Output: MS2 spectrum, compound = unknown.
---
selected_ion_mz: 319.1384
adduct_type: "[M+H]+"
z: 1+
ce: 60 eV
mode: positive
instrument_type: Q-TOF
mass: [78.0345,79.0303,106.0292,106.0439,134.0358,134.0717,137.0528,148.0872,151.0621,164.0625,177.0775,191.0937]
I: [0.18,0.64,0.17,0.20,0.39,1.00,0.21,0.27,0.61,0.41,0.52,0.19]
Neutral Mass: 318.1304
Precursor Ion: C13H18F3N4O2+
Fragments: 177.0775 C8H9N4O+, 148.0872 C8H10N3+, 134.0717 C7H8N3+
Formula: C13H17F3N4O2
Rdbe: 6
Groups: amide; aniline nitrogen; morpholine; trifluoromethyl
Smiles: CC1(C)CN(c2ccc(C(N)=O)nn2)CC(C)(C(F)(F)F)O1
